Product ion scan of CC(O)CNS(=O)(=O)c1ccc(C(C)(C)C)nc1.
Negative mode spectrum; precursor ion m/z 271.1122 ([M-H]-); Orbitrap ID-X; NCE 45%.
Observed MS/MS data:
Dominant, over 30%: 213.070
Intermediate, 5 to 30%: 149.108,198.059
Minor, up to 5%: 64.970,150.092,271.112
